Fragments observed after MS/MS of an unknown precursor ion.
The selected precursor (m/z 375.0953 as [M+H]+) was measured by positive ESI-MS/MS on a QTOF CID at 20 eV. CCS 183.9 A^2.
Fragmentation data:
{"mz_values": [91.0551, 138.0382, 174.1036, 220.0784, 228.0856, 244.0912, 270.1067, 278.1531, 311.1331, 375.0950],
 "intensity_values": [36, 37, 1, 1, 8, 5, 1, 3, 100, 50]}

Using [M+H]+, the arithmetic 375.0953 - 1.0073 gives 374.0880 Da for M.
Q: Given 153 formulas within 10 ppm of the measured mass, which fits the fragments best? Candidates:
C14H19FN4O3S2 -0.6 ppm, 100%
C15H23N2O3PS2 -2.0 ppm, 100%
C17H24ClO3PS +2.1 ppm, 99%
C17H18N4O2S2 +2.4 ppm, 100%
Equal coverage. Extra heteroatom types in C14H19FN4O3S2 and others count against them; C17H18N4O2S2 stands (+2.4 ppm, RDBE 11).
Fragments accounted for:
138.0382 C7H8NS+, loss of C10H11N3O2S
91.0551 C7H7+, loss of C10H12N4O2S2; benzyl/tropylium
Final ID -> Cc1nnc(S(=O)(=O)Cc2csc(C3CC3)n2)n1Cc1ccccc1 | C17H18N4O2S2
